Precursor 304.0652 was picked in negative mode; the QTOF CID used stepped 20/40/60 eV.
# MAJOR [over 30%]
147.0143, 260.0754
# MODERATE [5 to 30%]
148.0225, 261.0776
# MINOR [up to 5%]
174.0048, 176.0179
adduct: [M-H]-
formula: C15H15NO4S
fragments: 260.0754 C14H14NO2S-; 148.0225 C8H6NS-
neutral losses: CO2 (carbon dioxide) to 260.0754
smiles: O=C(COCC1CC1)Nc1ccc2sc(C(=O)O)cc2c1
